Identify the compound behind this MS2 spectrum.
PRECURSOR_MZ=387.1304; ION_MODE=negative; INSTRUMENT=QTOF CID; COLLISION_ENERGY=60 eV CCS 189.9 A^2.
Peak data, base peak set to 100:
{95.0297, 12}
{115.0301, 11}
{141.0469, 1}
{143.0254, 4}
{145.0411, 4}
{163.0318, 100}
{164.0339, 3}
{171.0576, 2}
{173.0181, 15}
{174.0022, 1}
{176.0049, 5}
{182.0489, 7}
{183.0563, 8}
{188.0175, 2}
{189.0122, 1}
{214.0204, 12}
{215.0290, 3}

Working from [M-H]-: M = 387.1304 + 1.0073 = 388.1377 Da.
A 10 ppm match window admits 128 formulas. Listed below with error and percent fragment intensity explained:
C16H22F2N4O3S -1.0 ppm, 100%
C19H21FN4O2S +1.9 ppm, 100%
C11H17FN10O5 +2.4 ppm, 100%
C17H23F2N2O4P +3.4 ppm, 100%
Coverage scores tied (C19H21FN4O2S, C11H17FN10O5); formula set to C19H21FN4O2S (+1.9 ppm, RDBE 11).
So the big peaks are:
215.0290 C11H7N2OS-, loss of C8H13FN2O
214.0204 C11H6N2OS-, loss of C8H14FN2O
176.0049 C8H4N2OS-, loss of C11H16FN2O
173.0181 C9H5N2S-, loss of C10H15FN2O2
95.0297 C6H4F-, loss of C13H16N4O2S
Taken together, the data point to O=C(Cc1csc(NC(=O)c2ccccc2F)n1)NCCN1CC=CCC1 (C19H21FN4O2S).
